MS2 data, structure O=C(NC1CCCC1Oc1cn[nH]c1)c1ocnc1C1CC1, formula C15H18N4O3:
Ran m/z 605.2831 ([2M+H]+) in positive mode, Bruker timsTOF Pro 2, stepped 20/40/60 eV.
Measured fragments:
109.0278:4[C6H5O2+] 135.0887:7 153.0678:4[C7H9N2O2+] 303.1450:100[C15H19N4O3+]
